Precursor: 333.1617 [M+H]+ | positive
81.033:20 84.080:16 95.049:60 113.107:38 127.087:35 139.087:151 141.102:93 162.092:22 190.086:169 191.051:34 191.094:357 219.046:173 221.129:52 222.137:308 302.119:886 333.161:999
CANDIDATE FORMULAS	C19H25O3P (+0.9 ppm), C18H21FN2O3 (+2.4 ppm), C9H25ClN6O5 (-9.2 ppm), C8H25FN8OS2 (-9.8 ppm); 54 CHNOPSFCl formulas within 10 ppm
FORMULA	C18H21FN2O3
FRAGMENTS	302.119 C17H17FNO3+, 219.046 C12H8FO3+, 191.094 C11H13NO2+, 190.086 C11H12NO2+, 139.087 C7H11N2O+
SMILES	CNC1CCCN(C(=O)c2ccc(COc3ccc(F)cc3)o2)C1
INSTRUMENT	Bruker timsTOF Pro 2
COLLISION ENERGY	20 eV
CCS	178.4
